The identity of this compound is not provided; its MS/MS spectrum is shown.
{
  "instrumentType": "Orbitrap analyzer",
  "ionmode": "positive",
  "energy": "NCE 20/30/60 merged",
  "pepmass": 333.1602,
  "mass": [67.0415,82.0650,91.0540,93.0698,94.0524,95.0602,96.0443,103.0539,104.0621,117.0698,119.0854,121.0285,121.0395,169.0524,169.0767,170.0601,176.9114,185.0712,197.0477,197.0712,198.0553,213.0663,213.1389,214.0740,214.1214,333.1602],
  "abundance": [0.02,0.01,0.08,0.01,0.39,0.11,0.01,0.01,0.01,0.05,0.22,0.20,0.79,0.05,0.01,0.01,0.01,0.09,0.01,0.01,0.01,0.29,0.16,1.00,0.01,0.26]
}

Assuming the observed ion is [M+H]+, M is 333.1602 - 1.0073 = 332.1529 Da.
Candidates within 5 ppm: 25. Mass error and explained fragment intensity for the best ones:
C13H22ClFN6O +0.5 ppm, 91%
C12H22FN6O2P +1.0 ppm, 97%
C21H20N2O2 +1.3 ppm, 99%
C18H21FN2O3 -2.1 ppm, 99%
C11H18F2N8O2 +2.5 ppm, 97%
Parsimony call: C21H20N2O2 (+1.3 ppm, RDBE 13) beats C18H21FN2O3, which covers the fragments equally but needs more heteroatom kinds.
Interpretation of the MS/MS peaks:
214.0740 C12H10N2O2+, loss of C9H11
213.0663 C12H9N2O2+, loss of C9H12
121.0395 C6H5N2O+, loss of C15H16O
119.0854 C9H11+, loss of C12H10N2O2
94.0524 C5H6N2+, loss of C16H15O2
Our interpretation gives Ly93 (C21H20N2O2): CCc1ccccc1COc1ccccc1C(=O)Nc1cccnc1
